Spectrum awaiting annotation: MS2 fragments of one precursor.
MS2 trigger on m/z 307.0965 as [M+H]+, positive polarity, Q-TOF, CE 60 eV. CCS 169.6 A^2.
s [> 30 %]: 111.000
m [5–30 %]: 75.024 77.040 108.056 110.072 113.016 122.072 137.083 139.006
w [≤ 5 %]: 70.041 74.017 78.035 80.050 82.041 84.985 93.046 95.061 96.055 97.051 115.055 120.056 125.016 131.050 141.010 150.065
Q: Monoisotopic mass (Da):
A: 306.0884
Q: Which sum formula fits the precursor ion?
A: C14H16ClN4O2+
Q: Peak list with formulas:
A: 122.072 C6H8N3+, 111.000 C6H4Cl+, 77.040 C6H5+
Q: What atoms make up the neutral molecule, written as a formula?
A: C14H15ClN4O2
Q: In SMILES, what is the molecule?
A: O=C(COc1ccc(Cl)cc1)NCc1nncn1C1CC1
